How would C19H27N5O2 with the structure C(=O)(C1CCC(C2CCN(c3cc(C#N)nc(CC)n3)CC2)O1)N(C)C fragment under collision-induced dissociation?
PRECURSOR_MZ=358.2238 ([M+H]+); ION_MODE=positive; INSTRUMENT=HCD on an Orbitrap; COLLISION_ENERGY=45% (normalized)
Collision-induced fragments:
46.0652 17 C2H8N+
72.0444 25 C3H6NO+
119.0857 9 C9H11+
161.0824 100 C8H9N4+
175.0981 8 C9H11N4+
257.1765 10 C15H21N4+
285.1716 76 C16H21N4O+
358.2236 8 C19H28N5O2+
